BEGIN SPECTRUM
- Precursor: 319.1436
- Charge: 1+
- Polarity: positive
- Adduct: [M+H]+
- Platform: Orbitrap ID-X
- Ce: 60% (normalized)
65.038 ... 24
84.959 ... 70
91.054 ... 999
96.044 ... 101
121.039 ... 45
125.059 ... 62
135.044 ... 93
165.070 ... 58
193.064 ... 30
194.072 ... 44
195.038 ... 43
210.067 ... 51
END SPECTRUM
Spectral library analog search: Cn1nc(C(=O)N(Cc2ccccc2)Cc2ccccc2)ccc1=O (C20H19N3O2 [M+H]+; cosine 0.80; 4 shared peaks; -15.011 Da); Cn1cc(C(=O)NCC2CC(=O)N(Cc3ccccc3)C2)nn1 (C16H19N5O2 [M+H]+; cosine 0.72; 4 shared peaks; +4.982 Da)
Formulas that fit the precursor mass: C20H18N2O2 (-1.6 ppm), C10H24FN2O6P (+2.3 ppm), C13H23F4O2P (-2.7 ppm), C9H23FN4O5S (-3.1 ppm); 21 CHNOPSFCl formulas within 5 ppm
Assigned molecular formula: C20H18N2O2
Which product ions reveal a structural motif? 135.044 = methylenedioxybenzyl or methoxybenzoyl; 91.054 = benzyl/tropylium
Hydrogen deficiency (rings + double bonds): 13
Canonical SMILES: COc1cccc(C(=O)N(Cc2ccccc2)c2ccccn2)c1
